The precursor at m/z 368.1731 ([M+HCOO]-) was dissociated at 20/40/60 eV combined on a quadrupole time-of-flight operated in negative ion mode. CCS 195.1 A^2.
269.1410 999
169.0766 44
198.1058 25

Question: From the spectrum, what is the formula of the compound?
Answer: C18H21N5O
Question: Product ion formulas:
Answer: 269.1410 C15H17N4O-, 169.0766 C11H9N2-
Question: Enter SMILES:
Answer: CCN(CCC#N)C(=O)CNc1ccc(-c2nccc(C)n2)cc1
